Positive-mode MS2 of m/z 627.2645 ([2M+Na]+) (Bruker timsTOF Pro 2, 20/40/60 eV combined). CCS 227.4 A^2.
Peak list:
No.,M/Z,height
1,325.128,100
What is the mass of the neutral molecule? 302.1379
Which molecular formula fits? C15H18N4O3
Q: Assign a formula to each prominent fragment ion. 325.128 C15H18N4NaO3+
